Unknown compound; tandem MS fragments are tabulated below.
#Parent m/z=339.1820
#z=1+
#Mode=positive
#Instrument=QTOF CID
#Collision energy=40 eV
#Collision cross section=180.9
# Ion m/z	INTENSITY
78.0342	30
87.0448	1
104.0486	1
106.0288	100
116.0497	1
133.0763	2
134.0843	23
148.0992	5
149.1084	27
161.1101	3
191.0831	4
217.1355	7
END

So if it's [M+H]+, the molecule itself is 339.1820 - 1.0073 = 338.1747 Da.
Formula: C19H22N4O2, +1.3 ppm, RDBE 11 (one of 39 candidates at 10 ppm).
The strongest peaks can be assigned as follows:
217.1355 C13H17N2O+, loss of C6H6N2O
191.0831 C10H11N2O2+, loss of C9H12N2
149.1084 C9H13N2+, loss of C10H10N2O2
148.0992 C9H12N2+, loss of C10H11N2O2
134.0843 C8H10N2+, loss of C11H13N2O2
106.0288 C6H4NO+, loss of C13H19N3O
78.0342 C5H4N+, loss of C14H19N3O2
Parts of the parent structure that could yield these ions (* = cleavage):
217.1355 *CCCC(=O)N1CCN(C)c2ccccc21
191.0831 *C(=O)CCCNC(=O)c1cccnc1
149.1084 *N1CCN(C)c2ccccc21
148.0992 *N1CCN(C)c2ccccc21
Record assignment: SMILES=CN1CCN(C(=O)CCCNC(=O)c2cccnc2)c2ccccc21; formula=C19H22N4O2
